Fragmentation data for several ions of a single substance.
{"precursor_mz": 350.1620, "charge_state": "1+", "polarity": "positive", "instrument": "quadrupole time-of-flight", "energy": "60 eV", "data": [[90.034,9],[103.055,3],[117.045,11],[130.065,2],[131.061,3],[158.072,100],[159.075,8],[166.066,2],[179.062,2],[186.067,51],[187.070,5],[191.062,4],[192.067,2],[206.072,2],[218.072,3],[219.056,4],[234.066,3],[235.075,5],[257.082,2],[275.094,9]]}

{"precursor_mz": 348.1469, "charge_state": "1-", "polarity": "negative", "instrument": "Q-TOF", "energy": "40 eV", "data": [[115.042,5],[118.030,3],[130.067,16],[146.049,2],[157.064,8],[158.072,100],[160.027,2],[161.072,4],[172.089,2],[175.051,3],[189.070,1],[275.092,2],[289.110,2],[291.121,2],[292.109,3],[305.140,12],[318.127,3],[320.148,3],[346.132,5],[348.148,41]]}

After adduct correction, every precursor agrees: 349.1547 from 350.1620 as [M+H]+; 349.1542 from 348.1469 as [M-H]-.
Question: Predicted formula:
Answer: C19H19N5O2
Question: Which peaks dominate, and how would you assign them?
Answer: from the [M-H]- precursor, 175.051 C9H7N2O2-, 161.072 C9H9N2O-, 158.072 C9H8N3-, 130.067 C9H8N-, 115.042 C8H5N-
Question: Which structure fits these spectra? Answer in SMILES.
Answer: Cc1nc(-c2cccc(C(=O)Nc3cccc(C(=O)N(C)C)c3)c2)n[nH]1
